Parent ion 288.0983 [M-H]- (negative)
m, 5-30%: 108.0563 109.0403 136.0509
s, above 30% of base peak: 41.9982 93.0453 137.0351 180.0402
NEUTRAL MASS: 289.1063
FORMULA: C14H15N3O4
DIAGNOSTIC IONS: 41.9982 = cyanate
CLASS: Amino acids, peptides, and analogues
SMILES: c1ncc(CC(NC(=O)OCc2ccccc2)C(=O)O)[nH]1
NAME: Z-His-OH
INSTRUMENT: Orbitrap ID-X, MSn scans merged into one pseudo-MS2
COLLISION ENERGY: NCE 15/20/40/60 merged
